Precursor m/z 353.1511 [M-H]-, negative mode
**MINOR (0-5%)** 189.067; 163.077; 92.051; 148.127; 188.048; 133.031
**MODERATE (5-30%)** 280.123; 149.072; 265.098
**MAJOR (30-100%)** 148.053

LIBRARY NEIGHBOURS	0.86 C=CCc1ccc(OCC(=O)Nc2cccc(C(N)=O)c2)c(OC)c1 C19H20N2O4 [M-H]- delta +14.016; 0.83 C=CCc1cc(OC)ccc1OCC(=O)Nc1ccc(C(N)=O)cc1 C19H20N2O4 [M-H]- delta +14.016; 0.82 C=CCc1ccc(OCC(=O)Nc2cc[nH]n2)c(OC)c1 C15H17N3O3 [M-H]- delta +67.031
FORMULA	C20H22N2O4
RDBE	11
GROUPS	amide; methoxy; benzene ring
SMILES	C=CCc1cc(OC)ccc1OCC(=O)Nc1cccc(C(=O)NC)c1
NAME	3-{2-[4-methoxy-2-(prop-2-en-1-yl)phenoxy]acetamido}-N-methylbenzamide
INSTRUMENT	Bruker timsTOF Pro 2
COLLISION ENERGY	40 eV
CCS	194.7
